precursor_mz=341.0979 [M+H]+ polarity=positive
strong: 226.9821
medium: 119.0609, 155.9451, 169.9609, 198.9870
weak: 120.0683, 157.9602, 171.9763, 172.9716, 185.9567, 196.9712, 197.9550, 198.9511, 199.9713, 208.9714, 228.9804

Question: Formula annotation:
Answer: C14H21BrN4O
Question: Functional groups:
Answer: amide; secondary amine; pyridine; piperazine; aryl bromide
Question: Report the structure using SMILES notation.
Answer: CC1CN(C(=O)c2cc(Br)cnc2N(C)C)CC(C)N1
Question: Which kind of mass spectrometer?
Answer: Bruker timsTOF Pro 2
Question: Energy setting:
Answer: 40 eV
Question: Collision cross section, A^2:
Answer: 170.3
